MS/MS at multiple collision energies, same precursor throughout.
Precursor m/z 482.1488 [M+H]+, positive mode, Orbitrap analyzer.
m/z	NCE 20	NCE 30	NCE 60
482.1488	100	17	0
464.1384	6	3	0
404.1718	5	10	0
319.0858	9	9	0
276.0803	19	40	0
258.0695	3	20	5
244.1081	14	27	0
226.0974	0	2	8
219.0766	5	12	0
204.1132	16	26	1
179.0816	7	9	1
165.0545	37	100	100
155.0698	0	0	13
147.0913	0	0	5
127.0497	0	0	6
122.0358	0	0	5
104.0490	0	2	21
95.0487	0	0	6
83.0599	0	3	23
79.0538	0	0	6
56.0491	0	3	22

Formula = C23H23N5O5S
Smiles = COc1ccc(-c2nnc(SCC(=O)Nc3c(C)n(C)n(-c4ccccc4)c3=O)o2)cc1OC
